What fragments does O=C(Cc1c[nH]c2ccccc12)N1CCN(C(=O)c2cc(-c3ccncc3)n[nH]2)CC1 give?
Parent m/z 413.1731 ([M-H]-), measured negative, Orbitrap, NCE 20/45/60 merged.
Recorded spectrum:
strong (>30%): 66.034 [C4H4N-] 144.056 [C8H6N3-] 256.119 [C13H14N5O-] 413.172 [C23H21N6O2-]
medium (5-30%): 41.998 [CNO-] 170.071 199.087 [C12H11N2O-] 213.077 [C11H9N4O-] 242.093 [C13H12N3O2-]
weak (<5%): 242.129 [C14H16N3O-]
